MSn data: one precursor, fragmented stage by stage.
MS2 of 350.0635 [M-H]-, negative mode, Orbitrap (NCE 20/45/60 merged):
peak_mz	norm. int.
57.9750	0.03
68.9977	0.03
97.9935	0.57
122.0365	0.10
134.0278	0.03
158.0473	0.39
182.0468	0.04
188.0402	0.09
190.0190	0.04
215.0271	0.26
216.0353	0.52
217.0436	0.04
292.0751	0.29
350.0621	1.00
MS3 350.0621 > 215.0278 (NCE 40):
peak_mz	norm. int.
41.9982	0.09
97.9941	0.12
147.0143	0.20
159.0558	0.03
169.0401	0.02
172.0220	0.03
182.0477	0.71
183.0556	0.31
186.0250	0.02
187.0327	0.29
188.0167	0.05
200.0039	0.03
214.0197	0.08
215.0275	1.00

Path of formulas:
C15H16N3O3S2- -(C4H9NO2S)-> C11H7N2OS-
FORMULA	C15H17N3O3S2
SMILES	Cc1ccc(C(=O)Nc2nccs2)cc1S(=O)(=O)N1CCCC1
